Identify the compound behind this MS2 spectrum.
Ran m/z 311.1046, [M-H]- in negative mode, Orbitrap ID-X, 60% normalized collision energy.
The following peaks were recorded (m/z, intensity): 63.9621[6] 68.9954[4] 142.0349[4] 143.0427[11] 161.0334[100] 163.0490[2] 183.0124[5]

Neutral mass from [M-H]-: 311.1046 + 1.0073 = 312.1119 Da.
formula_candidates=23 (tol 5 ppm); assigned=C12H19F3N2O2S; error=-0.2 ppm; rdbe=3
Fragments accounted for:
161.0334 C6H4F3N2-, loss of C6H14O2S
143.0427 C6H5F2N2-, loss of C6H13FO2S
68.9954 CF3-, loss of C11H18N2O2S
63.9621 O2S-, loss of C12H18F3N2
Q: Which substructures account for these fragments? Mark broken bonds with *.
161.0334 *Cc1cc(C(F)(F)F)nn1C
68.9954 *C(F)(F)F
Output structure FC(F)(F)c1cc(CS(=O)(=O)C(C)(C)C(C)C)n(C)n1, formula C12H19F3N2O2S.
